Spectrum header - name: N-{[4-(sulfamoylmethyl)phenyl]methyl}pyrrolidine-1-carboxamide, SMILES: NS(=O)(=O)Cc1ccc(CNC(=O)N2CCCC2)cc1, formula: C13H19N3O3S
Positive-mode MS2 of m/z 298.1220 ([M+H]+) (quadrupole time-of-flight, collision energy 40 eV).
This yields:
intense [>30%] | 72.081 [C4H10N+],98.061 [C5H8NO+],104.063 [C8H8+]
moderate [5-30%] | 78.047 [C6H6+],91.055 [C7H7+],119.050 [C8H7O+],184.043 [C8H10NO2S+]
faint [<5%] | 70.066 [C4H8N+],103.055 [C8H7+],167.016 [C8H7O2S+],217.135 [C13H17N2O+]
